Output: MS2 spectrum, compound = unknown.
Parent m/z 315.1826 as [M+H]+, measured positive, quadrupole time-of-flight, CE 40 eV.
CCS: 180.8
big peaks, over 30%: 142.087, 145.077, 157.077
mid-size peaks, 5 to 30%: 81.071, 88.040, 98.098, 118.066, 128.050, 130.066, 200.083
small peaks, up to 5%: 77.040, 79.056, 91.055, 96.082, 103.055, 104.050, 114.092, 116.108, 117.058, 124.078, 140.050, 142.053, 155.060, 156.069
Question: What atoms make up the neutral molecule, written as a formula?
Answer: C17H22N4O2
Question: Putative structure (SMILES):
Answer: O=C(NCc1cnn(-c2ccccc2)c1)N1CCCC(CO)C1
